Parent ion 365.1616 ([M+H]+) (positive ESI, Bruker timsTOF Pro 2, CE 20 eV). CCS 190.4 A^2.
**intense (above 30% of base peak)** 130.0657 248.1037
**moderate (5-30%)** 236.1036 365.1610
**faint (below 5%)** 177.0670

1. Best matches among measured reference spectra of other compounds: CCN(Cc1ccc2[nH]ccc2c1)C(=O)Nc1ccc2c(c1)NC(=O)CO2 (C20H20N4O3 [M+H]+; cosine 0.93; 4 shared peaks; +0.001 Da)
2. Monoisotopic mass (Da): 364.1535
3. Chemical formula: C20H20N4O3
4. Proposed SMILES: CCN(Cc1ccc2[nH]ccc2c1)C(=O)Nc1ccc2c(c1)OCC(=O)N2
